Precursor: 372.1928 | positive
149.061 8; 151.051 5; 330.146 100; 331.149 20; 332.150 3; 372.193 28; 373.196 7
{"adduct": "[M+H]+", "neutral_mass": "371.1845", "candidate_formulas": "C20H25N3O4 (+2.7 ppm), C18H22FN7O (-3.9 ppm), C14H26N7O3P (+5.5 ppm), C11H24F3N9S (+7.5 ppm), C13H30FN5O2S2 (+8.2 ppm); 58 CHNOPSFCl formulas within 10 ppm", "formula": "C20H25N3O4", "fragments": "330.146 C17H20N3O4+; 151.051 C7H7N2O2+; 149.061 C9H9O2+", "neutral_losses": "C3H6 (propene) to 330.146", "rdbe": "10", "smiles": "c12ccc(CN(C)C(=O)NCc3ccc(OC(C)C)nc3)cc1OCCO2", "instrument": "Bruker timsTOF Pro 2", "collision_energy": "20 eV", "ccs": "188.5"}
